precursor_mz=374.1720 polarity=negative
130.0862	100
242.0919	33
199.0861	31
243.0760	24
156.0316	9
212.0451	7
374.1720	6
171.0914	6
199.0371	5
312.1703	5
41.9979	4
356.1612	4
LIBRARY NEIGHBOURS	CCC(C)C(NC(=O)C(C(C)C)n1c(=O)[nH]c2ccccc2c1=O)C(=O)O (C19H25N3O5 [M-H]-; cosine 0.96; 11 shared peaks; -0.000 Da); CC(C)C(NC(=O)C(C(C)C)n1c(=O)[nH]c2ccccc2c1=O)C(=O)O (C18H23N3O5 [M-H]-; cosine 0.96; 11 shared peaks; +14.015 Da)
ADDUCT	[M-H]-
FORMULA	C19H25N3O5
PRECURSOR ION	C19H24N3O5-
FRAGMENTS	356.1612 C19H22N3O4-; 312.1703 C18H22N3O2-; 243.0760 C13H11N2O3-; 41.9979 CNO-
NEUTRAL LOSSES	H2O (water) to 356.1612
GROUPS	carboxylic acid; amide; benzene ring; pyrimidine
SMILES	CC(C)CC(NC(=O)C(C(C)C)n1c(=O)[nH]c2ccccc2c1=O)C(=O)O
NAME	EiM07-17670
INSTRUMENT	Orbitrap ID-X
COLLISION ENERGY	NCE 20/30/60 merged
